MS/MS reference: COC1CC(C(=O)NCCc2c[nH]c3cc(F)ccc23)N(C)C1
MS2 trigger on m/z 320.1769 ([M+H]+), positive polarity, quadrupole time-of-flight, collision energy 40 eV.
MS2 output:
82.065 100 C5H8N+
114.092 89 C6H12NO+
162.072 6 C10H9FN+
CCS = 171.8
